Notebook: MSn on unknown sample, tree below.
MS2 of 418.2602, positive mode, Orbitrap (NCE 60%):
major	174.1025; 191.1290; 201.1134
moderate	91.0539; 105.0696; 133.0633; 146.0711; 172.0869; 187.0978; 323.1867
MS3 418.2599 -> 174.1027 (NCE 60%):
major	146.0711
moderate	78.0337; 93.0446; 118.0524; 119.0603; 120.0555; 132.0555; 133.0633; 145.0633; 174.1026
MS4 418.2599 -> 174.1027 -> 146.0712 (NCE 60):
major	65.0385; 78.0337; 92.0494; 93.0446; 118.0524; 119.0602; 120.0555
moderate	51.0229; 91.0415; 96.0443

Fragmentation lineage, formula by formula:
C25H32N5O+ -(C15H20N2O)-> C10H12N3+ -(C2H4)-> C8H8N3+
Adduct	[M+H]+
Formula	C25H31N5O
Class	Organoheterocyclic compounds / Piperidines
Smiles	O=C(CCc1ccccc1)N1CCCC2(C1)Nc1cccnc1N=C2NC1CCCC1
